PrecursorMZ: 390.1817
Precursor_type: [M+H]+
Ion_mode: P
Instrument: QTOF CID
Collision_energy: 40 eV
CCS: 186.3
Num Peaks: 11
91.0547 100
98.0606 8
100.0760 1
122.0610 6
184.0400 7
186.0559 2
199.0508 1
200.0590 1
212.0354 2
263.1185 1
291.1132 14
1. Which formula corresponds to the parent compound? C23H23N3O3
2. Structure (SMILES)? CN(C(=O)C12CCC(=O)N1c1ccccc1C(=O)N2Cc1ccccc1)C1CC1
3. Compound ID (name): 4-benzyl-N-cyclopropyl-N-methyl-1,5-dioxo-1H,2H,3H,3aH,4H,5H-pyrrolo[1,2-a]quinazoline-3a-carboxamide
